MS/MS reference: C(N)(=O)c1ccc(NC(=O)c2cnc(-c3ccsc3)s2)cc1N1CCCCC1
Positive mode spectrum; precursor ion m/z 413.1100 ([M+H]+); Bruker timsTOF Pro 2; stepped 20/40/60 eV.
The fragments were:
above 30% of base peak: 165.9785 [C7H4NS2+]	193.9735 [C8H4NOS2+]	396.0842 [C20H18N3O2S2+]	413.1110 [C20H21N4O2S2+] | 5-30%: 104.0502 [C7H6N+]	167.9943 [C7H6NS2+]	173.0350 [C9H5N2O2+]	173.1079 [C11H13N2+]	201.1030 [C12H13N2O+]	229.0977 [C13H13N2O2+]	340.0217 [C16H10N3O2S2+] | below 5%: 133.0647	160.1125 [C11H14N+]	327.0140 [C15H9N3O2S2+]	328.0209 [C15H10N3O2S2+]
Ion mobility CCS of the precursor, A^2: 212.8
